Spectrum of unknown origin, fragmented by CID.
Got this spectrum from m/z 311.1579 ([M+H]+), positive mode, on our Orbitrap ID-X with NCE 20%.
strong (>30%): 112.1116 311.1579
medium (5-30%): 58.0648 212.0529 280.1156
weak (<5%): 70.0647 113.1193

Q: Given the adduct [M+H]+, what is the neutral mass? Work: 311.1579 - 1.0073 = 310.1506 Da.
Of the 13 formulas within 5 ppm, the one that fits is C19H22N2S (+0.8 ppm, RDBE 10).
Here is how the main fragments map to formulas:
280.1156 C18H18NS+, loss of methylamine (CH5N)
212.0529 C13H10NS+, loss of C6H13N
113.1193 C7H15N+, loss of C12H8NS
112.1116 C7H14N+, loss of C12H9NS
58.0648 C3H8N+, loss of C16H15NS
Annotation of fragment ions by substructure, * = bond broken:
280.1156 *CCCC(C*)CN1c2ccccc2Sc2ccccc21
212.0529 *CN1c2ccccc2Sc2ccccc21
113.1193 *CC1CCCN(C)C1
112.1116 *CC1CCCN(C)C1
Molecule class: Organoheterocyclic compounds > Benzothiazines > Phenothiazines
Structure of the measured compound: Pecazine, C19H22N2S, CN1CCCC(CN2c3ccccc3Sc3ccccc32)C1.
